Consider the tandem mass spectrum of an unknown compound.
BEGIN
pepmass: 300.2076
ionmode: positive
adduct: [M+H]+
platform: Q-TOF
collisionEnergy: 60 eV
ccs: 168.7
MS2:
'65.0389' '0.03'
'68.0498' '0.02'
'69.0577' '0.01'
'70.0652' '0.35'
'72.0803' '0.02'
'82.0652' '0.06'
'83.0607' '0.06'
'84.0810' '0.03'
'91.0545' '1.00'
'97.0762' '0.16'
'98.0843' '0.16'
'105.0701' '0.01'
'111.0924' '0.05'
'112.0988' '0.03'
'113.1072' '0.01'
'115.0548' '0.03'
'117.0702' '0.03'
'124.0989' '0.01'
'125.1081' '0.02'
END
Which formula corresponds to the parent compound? C18H25N3O. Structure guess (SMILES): n1oc(C)cc1CN1CCN(CCCc2ccccc2)CC1.
